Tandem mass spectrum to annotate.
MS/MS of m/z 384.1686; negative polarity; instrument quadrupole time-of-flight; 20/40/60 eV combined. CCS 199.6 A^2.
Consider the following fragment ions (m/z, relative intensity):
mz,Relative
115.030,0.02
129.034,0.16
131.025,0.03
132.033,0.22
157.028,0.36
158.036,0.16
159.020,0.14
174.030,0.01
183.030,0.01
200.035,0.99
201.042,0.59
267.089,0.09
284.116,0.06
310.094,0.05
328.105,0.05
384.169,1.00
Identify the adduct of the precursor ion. [M-H]-
Q: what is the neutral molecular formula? C19H23N5O4
Tentative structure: [nH]1c(=O)[nH]c2c(-c3nc(C4(NC(=O)OC(C)(C)C)CCCC4)no3)cccc12
